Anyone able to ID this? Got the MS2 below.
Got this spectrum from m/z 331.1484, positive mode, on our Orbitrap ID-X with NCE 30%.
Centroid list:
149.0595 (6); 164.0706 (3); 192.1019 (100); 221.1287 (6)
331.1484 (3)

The [M+H]+ assignment implies a neutral mass of 331.1484 - 1.0073 = 330.1411 Da.
Accurate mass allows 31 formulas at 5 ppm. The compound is C18H22N2O2S (+2.8 ppm, 9 rings plus double bonds).
Given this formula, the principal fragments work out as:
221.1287 C12H17N2O2+, loss of C6H6S
192.1019 C11H14NO2+, loss of C7H9NS
164.0706 C9H10NO2+, loss of C9H13NS
149.0595 C9H9O2+, loss of C9H14N2S
The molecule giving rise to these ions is CCOc1ccccc1C(=O)NCCN1CCc2sccc2C1 (C18H22N2O2S).
